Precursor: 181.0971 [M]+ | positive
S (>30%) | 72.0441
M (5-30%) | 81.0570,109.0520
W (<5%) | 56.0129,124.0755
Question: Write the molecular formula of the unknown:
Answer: C9H13N2O2+
Question: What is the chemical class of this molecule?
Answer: Methylpyridines
Question: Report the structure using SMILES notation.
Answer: CN(C)C(=O)Oc1ccc[n+](C)c1
Question: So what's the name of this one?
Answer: pyridostigmine
Question: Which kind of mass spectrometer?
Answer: Orbitrap ID-X
Question: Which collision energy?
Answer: NCE 60
